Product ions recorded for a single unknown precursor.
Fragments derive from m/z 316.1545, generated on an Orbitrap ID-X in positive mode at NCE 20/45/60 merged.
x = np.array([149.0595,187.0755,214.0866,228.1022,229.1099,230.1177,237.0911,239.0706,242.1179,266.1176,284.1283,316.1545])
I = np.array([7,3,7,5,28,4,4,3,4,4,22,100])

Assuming [M+H]+, subtracting the adduct gives 316.1545 - 1.0073 = 315.1472 Da for the neutral.
A 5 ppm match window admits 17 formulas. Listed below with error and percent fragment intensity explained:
C9H23FN5O4P +0.2 ppm, 61%
C18H21NO4 +0.5 ppm, 88%
C8H19F2N7O4 +1.8 ppm, 80%
C12H22N5O3P +3.8 ppm, 68%
Fragments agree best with C18H21NO4, which has 9 rings plus double bonds and a +0.5 ppm error.
Top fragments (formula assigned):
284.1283 C17H18NO3+, loss of methanol (CH4O)
266.1176 C17H16NO2+, loss of CH6O2
230.1177 C14H16NO2+, loss of C4H6O2
229.1099 C14H15NO2+, loss of C4H7O2
228.1022 C14H14NO2+, loss of C4H8O2
214.0866 C13H12NO2+, loss of C5H10O2
149.0595 C9H9O2+, loss of C9H13NO2
Product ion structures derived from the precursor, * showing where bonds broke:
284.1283 *C1=CC23CCCN2CCc2cc4c(cc2C3C1O)OCO4
266.1176 *C1=CC23CCCN2CCc2cc4c(cc2C3C1*)OCO4
230.1177 *C1c2cc3c(cc2CCN2CCCC12*)OCO3
229.1099 *C1c2cc3c(cc2CCN2CCCC12*)OCO3
Pathway/superclass/class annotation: Alkaloids > Tyrosine alkaloids > Cephalotaxus alkaloids
Best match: Cephalotaxine (C18H21NO4), SMILES COC1=CC23CCCN2CCc2cc4c(cc2C3C1O)OCO4
Heads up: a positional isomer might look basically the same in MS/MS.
